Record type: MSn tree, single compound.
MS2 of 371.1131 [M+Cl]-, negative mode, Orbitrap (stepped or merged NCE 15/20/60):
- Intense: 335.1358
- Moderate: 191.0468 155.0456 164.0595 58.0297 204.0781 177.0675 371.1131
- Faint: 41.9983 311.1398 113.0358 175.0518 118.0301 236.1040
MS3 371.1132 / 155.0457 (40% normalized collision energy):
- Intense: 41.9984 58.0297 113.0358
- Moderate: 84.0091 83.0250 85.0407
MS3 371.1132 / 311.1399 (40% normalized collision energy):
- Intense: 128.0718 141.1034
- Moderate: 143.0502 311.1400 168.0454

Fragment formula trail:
C15H20ClN4O5-, minus C9H13ClN2O2 gives C6H7N2O3-
formula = C15H20N4O5
smiles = CNC(=O)c1ccc(OC)c(NC(=O)CNC(=O)CNC(C)=O)c1
